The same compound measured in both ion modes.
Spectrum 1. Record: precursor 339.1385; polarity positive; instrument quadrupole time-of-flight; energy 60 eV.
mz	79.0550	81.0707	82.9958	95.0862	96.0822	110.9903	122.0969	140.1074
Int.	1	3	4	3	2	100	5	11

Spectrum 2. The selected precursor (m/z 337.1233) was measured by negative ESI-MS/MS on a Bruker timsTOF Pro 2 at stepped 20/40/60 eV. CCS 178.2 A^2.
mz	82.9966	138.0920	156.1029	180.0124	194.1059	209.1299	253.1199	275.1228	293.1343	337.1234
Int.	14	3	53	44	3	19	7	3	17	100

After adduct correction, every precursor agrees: 338.1312 from 339.1385 as [M+H]+; 338.1306 from 337.1233 as [M-H]-.
- what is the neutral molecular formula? C16H22N2O4S
- Annotated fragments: from the [M-H]- precursor, 293.1343 C15H21N2O2S-; 209.1299 C11H17N2O2-; 180.0124 C8H6NO2S-; 156.1029 C8H14NO2-; 82.9966 C4H3S-
- Candidate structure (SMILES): CC(NC(=O)c1cccs1)C(=O)N1CCCCC1CCC(=O)O
- What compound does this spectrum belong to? 3-(1-{2-[(thiophen-2-yl)formamido]propanoyl}piperidin-2-yl)propanoic acid
